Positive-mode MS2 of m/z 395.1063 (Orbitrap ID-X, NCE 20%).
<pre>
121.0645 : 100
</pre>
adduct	[M+H]+
neutral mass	394.0987
formula	C21H18N2O4S
smiles	COc1ccc(CN(C2=NS(=O)(=O)c3ccccc32)c2ccc(O)cc2)cc1
